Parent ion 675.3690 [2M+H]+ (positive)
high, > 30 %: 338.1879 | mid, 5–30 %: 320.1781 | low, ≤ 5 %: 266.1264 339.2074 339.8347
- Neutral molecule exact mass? 337.1802
- What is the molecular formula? C17H24FN3O3
- Molecular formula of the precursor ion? C34H49F2N6O6+
- Rings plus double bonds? 7
- Instrument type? Bruker timsTOF Pro 2
- Which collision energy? 40 eV
- Collision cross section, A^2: 258.9
